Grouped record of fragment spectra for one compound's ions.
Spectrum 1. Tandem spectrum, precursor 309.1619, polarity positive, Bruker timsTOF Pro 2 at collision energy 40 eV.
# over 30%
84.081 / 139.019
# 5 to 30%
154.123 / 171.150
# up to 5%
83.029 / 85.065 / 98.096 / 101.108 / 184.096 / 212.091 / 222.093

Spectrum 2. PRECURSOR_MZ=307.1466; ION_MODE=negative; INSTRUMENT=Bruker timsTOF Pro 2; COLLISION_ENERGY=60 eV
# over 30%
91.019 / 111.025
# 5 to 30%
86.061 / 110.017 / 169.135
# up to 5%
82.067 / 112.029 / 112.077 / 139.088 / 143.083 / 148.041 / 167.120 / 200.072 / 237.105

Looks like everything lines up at 308.1546 from 309.1619 as [M+H]+; 308.1539 from 307.1466 as [M-H]- neutral.
Question: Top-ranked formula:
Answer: C16H21FN2O3
Question: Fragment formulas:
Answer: from the [M+H]+ precursor, 222.093 C12H13FNO2+, 171.150 C9H19N2O+, 154.123 C9H16NO+, 139.019 C7H4FO2+, 84.081 C5H10N+
Question: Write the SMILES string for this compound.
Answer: CC(C)C(=O)NC1CCCN(C(=O)c2c(O)cccc2F)C1
